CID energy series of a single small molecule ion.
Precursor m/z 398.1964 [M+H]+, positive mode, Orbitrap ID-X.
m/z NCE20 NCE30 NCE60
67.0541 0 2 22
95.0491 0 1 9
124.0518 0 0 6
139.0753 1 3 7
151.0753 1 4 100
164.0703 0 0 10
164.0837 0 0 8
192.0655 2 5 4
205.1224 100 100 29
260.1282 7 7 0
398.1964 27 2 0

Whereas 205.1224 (C13H17O2+) is the most intense fragment under gentle conditions, 151.0753 (C9H11O2+) prevails under harsh ones.
FRAGMENTS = 205.1224 C13H17O2+; 164.0703 C9H10NO2+; 151.0753 C9H11O2+; 67.0541 C5H7+
FORMULA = C23H27NO5
NAME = ethyl 4-({[1-(3,4-dimethoxyphenyl)cyclopentyl]carbonyl}amino)benzoate
SMILES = CCOC(=O)c1ccc(NC(=O)C2(c3ccc(OC)c(OC)c3)CCCC2)cc1
